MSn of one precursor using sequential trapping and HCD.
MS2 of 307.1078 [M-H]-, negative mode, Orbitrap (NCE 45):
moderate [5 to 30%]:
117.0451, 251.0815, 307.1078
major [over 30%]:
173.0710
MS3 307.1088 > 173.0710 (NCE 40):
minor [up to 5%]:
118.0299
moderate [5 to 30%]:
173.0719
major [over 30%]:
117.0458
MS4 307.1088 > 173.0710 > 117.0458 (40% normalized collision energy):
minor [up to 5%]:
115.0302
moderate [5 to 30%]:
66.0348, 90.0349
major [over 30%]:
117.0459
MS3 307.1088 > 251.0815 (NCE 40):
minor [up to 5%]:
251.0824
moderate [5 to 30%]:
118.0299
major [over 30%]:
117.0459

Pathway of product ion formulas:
C18H15N2O3- -(C3H4O)-> C15H11N2O2-
1. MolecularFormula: C18H16N2O3
2. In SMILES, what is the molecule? CCC(=O)Nc1ccc(-c2nc3c(C)cccc3c(=O)o2)cc1
